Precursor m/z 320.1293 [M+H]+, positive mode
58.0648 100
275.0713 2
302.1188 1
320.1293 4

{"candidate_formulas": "C14H23Cl2N3O (+0.6 ppm), C15H20F3NOS (+0.8 ppm), C14H19F2NO5 (-3.5 ppm); 23 CHNOPSFCl formulas within 5 ppm", "formula": "C15H20F3NOS", "groups": "alcohol; tertiary amine; thioether; benzene ring; trifluoromethyl", "smiles": "CN(C)CC1CSCCC1(O)c1ccc(C(F)(F)F)cc1", "instrument": "Orbitrap ID-X", "collision_energy": "NCE 30"}
